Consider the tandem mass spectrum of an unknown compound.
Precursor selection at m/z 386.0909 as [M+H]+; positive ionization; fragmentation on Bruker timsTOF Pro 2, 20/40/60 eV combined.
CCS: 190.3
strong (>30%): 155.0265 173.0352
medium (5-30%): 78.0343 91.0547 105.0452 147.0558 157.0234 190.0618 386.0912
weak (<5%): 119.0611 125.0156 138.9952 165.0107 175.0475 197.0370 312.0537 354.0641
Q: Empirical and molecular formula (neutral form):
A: C19H16ClN3O4
Q: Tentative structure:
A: COC(=O)CC(NC(=O)c1cnc2ccccn2c1=O)c1ccc(Cl)cc1
